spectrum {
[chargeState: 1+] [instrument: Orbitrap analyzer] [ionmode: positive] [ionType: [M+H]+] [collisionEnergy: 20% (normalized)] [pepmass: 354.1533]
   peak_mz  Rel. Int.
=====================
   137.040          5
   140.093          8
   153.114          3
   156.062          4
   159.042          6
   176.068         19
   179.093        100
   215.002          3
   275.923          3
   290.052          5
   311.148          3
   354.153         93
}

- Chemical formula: C16H18F3N5O
- Structure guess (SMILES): CN1CCn2nc(NC(=O)NCc3ccccc3C(F)(F)F)cc2C1
